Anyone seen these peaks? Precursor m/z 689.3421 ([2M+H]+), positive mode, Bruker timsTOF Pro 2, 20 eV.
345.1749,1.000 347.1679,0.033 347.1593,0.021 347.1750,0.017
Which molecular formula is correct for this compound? C18H24N4OS.
